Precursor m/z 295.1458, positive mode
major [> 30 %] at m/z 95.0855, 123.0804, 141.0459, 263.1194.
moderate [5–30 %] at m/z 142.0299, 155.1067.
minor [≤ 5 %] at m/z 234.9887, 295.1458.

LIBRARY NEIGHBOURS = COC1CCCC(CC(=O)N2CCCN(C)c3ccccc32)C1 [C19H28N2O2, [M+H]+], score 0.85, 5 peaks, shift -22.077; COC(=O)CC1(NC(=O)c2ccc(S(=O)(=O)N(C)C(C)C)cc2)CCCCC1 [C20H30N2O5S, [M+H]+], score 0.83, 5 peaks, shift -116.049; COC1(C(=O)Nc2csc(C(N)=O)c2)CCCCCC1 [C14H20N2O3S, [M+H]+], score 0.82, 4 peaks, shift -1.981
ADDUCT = [M+H]+
NEUTRAL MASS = 294.1380
FORMULA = C15H19FN2O3
FRAGMENTS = 263.1194 C14H16FN2O2+, 141.0459 C6H6FN2O+, 123.0804 C8H11O+
SMILES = COC(=O)C1CCCCC1(C)NC(=O)c1ccc(F)cn1
INSTRUMENT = Orbitrap ID-X
COLLISION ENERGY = NCE 20%
